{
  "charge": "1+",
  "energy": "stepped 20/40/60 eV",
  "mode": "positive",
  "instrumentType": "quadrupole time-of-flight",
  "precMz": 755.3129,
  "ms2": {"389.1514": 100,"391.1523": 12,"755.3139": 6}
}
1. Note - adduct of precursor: [2M+Na]+
2. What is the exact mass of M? 366.1613
3. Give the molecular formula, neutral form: C18H26N2O4S
